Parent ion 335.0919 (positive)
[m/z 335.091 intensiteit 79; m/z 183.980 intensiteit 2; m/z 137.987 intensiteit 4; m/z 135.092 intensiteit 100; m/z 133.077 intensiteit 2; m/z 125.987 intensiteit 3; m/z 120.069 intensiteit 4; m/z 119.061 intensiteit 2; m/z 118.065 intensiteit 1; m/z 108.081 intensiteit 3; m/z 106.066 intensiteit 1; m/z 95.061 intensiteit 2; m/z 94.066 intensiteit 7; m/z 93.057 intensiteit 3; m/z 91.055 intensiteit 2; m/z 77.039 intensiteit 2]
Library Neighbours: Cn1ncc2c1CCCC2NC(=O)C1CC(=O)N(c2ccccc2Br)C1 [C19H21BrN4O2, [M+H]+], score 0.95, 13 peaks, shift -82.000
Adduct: [M+H]+
Neutral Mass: 334.0833
Candidate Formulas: C13H19F5S2 (-0.6 ppm), C12H22Cl2F2N2S (-0.8 ppm), C15H15ClN4O3 (+4.1 ppm), C14H15N4O4P (+4.6 ppm), C14H16F2O7 (-5.3 ppm); 97 CHNOPSFCl formulas within 10 ppm
Formula: C15H15ClN4O3
Precursor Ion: C15H16ClN4O3+
Groups: amide, nitro, benzene ring, pyrazole, aryl chloride
Smiles: Cn1ncc2c1CCCC2NC(=O)c1ccc([N+](=O)[O-])cc1Cl
Name: 2-chloro-N-(1-methyl-4,5,6,7-tetrahydro-1H-indazol-4-yl)-4-nitrobenzamide
Instrument: Bruker timsTOF Pro 2
Collision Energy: 20/40/60 eV combined
Ccs: 181.0
